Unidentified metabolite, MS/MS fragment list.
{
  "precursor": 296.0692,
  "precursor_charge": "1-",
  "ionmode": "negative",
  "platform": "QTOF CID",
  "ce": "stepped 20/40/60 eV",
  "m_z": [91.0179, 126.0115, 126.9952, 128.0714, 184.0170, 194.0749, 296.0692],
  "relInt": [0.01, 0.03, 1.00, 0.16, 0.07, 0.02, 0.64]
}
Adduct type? [M-H]-. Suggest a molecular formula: C14H16ClNO4. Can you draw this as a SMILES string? CC1(C(=O)O)CCN(C(=O)COc2ccccc2Cl)C1.
